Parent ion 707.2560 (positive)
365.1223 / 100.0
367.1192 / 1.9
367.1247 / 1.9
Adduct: [2M+Na]+
Formula: C17H18N4O4
Precursor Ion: C34H36N8NaO8+
Fragments: 365.1223 C17H18N4NaO4+
Rdbe: 11
Instrument: Bruker timsTOF Pro 2
Collision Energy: 40 eV
Ccs: 247.1
